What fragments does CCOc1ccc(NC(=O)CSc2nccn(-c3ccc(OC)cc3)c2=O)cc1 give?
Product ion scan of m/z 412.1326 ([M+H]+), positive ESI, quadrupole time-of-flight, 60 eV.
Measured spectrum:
247.054 318
219.059 147
187.087 580
186.079 250
175.087 194
172.064 999
171.056 161
160.076 269
156.068 703
144.068 387
143.061 254
133.065 302
